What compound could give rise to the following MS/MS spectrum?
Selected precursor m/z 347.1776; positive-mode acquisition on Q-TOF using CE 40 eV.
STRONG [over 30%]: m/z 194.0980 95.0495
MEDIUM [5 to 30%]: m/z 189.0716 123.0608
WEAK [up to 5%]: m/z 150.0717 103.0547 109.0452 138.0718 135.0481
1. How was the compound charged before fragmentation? [M+H]+
2. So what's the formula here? C19H23FN2O3
3. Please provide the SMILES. c1(C(C(=O)N(C)Cc2ccc(C)o2)N2CCOCC2)cccc(F)c1
